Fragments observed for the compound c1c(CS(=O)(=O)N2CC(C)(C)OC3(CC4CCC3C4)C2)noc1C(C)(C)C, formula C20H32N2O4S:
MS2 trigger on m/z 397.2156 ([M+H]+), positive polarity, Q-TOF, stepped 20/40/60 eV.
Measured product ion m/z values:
{"peaks": [[108.0814,33,"C7H10N+"],[136.1125,78,"C9H14N+"],[148.1127,28,"C10H14N+"],[177.1516,25,"C12H19N+"],[195.1623,100,"C12H21NO+"],[209.1654,41],[273.1275,49],[333.2544,30]]}
